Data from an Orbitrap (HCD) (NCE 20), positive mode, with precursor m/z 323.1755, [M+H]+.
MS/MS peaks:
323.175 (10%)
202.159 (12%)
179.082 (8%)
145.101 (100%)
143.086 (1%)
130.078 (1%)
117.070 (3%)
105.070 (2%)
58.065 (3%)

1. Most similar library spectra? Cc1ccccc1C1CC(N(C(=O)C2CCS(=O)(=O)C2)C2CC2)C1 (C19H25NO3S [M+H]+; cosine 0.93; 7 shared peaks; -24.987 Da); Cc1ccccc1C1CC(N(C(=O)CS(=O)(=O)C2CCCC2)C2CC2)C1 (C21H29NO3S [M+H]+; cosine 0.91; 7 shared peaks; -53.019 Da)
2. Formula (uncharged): C20H22N2O2
3. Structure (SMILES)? Cc1ccccc1C1CC(N(C(=O)c2ncccc2O)C2CC2)C1
